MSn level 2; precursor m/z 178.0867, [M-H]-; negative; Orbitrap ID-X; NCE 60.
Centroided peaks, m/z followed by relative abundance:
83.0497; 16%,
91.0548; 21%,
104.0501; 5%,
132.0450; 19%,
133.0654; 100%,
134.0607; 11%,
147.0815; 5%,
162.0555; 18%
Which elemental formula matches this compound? C10H13NO2. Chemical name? 2-Isopropyl-5-methyl-4-nitrosophenol. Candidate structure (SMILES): Cc1cc(O)c(C(C)C)cc1N=O.
